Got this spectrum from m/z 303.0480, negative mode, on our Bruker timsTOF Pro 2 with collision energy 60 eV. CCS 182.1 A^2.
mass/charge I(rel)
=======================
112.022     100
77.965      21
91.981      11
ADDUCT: [M-H]-
FORMULA: C11H16N2O4S2
SMILES: C1(C)CN(S(=O)(=O)c2cnc(CC)s2)CC1C(=O)O
